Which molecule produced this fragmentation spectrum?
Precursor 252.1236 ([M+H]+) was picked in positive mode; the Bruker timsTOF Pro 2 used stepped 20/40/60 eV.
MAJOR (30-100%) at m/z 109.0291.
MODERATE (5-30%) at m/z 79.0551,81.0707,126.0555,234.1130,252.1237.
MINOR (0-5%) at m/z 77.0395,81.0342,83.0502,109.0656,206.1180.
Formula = C13H17NO4
Smiles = Cc1ccoc1C(=O)NC1CCC(C(=O)O)CC1
